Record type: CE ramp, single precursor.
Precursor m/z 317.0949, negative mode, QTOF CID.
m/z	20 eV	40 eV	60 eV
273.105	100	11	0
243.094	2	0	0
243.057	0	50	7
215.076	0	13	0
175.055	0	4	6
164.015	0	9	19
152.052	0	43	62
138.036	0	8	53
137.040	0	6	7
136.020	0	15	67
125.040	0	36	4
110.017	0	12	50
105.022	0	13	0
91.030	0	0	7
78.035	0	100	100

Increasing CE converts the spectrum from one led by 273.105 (C15H14FN2O2-) to one led by 78.035 (C5H4N-).
- Adduct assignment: [M-H]-
- Neutral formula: C16H15FN2O4
- Predicted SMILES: COc1ccc(C(C)NC(=O)c2cccc(C(=O)O)n2)cc1F
